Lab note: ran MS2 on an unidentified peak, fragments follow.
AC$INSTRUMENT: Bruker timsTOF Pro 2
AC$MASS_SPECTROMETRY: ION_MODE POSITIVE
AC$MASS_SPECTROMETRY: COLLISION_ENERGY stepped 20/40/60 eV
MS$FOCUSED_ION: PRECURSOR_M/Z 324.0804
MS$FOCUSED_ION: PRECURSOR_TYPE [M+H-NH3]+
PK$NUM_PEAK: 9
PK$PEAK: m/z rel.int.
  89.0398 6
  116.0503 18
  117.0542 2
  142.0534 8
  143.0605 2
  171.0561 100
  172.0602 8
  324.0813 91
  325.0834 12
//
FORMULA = C17H16N4O2S
SMILES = Cc1sc(NC(=O)c2ccn(-c3ccccc3)n2)c(C(N)=O)c1C
NAME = N-(3-carbamoyl-4,5-dimethylthiophen-2-yl)-1-phenyl-1H-pyrazole-3-carboxamide
